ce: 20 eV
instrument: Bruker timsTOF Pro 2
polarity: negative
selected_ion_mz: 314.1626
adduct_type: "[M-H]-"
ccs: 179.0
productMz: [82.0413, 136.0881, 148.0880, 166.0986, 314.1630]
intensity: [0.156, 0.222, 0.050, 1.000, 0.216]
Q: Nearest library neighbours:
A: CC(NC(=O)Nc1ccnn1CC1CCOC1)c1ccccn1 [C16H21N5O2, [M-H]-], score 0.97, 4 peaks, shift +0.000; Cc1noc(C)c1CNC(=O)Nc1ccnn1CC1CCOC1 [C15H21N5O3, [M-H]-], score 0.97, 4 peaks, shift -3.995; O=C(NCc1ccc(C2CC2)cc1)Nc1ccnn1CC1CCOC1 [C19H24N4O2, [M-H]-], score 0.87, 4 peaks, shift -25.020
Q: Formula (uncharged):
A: C16H21N5O2
Q: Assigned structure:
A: CC(NC(=O)Nc1ccnn1CC1CCOC1)c1cccnc1
